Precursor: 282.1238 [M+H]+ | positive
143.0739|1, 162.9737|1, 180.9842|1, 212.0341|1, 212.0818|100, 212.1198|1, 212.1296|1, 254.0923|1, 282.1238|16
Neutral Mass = 281.1164
Formula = C16H15N3O2
Rdbe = 11
Smiles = C1(c2noc(-c3ccc4nccc(C)c4c3)n2)CCCO1
Instrument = Orbitrap ID-X
Collision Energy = NCE 20
